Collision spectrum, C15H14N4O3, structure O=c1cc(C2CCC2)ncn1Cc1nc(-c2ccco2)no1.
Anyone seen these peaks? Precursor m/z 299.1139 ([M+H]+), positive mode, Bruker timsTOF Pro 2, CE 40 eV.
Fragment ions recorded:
96.0447 100
107.0607 29
109.0528 92
121.0397 28
124.0761 32
135.0562 59
163.0511 21
